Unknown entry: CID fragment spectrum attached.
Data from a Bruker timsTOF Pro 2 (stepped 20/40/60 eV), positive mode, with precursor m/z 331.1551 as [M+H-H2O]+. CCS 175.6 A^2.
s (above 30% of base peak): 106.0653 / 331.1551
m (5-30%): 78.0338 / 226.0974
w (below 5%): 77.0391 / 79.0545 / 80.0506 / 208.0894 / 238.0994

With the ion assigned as [M+H-H2O]+, the free molecule has mass 331.1551 + 17.0033 = 348.1584.
Even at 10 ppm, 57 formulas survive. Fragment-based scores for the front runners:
C10H18F2N10O2 +0.5 ppm, 100%
C20H20N4O2 -0.7 ppm, 100%
C12H24N6O4S +1.2 ppm, 100%
C17H21FN4O3 -4.0 ppm, 100%
C18H25N2O3P -5.4 ppm, 100%
Tie-break: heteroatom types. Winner C20H20N4O2 (-0.7 ppm, RDBE 13); runner-up C10H18F2N10O2 needs more element kinds.
Formulas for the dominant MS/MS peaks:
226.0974 C13H12N3O+, loss of C7H7N
106.0653 C7H8N+, loss of C13H11N3O
78.0338 C5H4N+, loss of C15H15N3O
Substructures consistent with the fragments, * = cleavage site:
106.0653 *CCc1ccccn1
78.0338 *c1ccccn1
We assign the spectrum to 6-methyl-2-oxo-N-(2-{[2-(pyridin-2-yl)ethyl]amino}phenyl)-1,2-dihydropyridine-3-carboxamide, formula C20H20N4O2, SMILES Cc1ccc(C(=O)Nc2ccccc2NCCc2ccccn2)c(=O)[nH]1.
